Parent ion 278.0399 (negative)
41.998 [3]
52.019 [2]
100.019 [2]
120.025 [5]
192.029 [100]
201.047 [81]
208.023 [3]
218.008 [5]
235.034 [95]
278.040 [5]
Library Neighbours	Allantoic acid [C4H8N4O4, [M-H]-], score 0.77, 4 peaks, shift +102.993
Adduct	[M-H]-
Candidate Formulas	C15H9N3OS (+1.9 ppm), C12H10FN3O2S (-2.1 ppm), C13H14NO2PS (-4.0 ppm), C7H13F3NO5P (-4.2 ppm); 21 CHNOPSFCl formulas within 5 ppm
Formula	C12H10FN3O2S
Rdbe	9
Class	Thiophene carboxylic acids and derivatives
Name	TPCA-1
Smiles	NC(=O)Nc1sc(-c2ccc(F)cc2)cc1C(N)=O
Instrument	Orbitrap ID-X, MSn scans merged into one pseudo-MS2
Collision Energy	stepped or merged NCE 15/20/40/60
